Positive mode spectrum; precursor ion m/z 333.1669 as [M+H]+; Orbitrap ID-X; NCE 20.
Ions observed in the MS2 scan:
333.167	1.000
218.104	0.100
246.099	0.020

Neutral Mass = 332.1597
Formula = C15H20N6O3
Rdbe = 9
Smiles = Cn1cnc2c(N3CCOC(C(=O)N4CCOCC4)C3)ncnc21
Name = 9-methyl-6-[2-(morpholine-4-carbonyl)morpholin-4-yl]-9H-purine
